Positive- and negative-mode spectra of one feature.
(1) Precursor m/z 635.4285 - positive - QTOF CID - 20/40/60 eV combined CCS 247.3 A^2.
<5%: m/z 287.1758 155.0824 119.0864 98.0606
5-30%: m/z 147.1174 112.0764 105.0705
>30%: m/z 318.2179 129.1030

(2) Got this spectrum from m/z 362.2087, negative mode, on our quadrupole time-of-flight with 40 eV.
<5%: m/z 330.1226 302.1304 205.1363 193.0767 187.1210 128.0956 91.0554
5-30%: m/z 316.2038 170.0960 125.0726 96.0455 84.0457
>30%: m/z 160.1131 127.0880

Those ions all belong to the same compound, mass 317.2106 from 635.4285 as [2M+H]+, 317.2105 from 362.2087 as [M+HCOO]-.
formula	C18H27N3O2
fragments	from the [M+HCOO]- precursor, 316.2038 C18H26N3O2-; 160.1131 C11H14N-; 127.0880 C6H11N2O-; 125.0726 C6H9N2O-; 96.0455 C5H6NO-
smiles	CC(C)Cc1ccccc1CNC(=O)NC1CCC(=O)N(C)C1
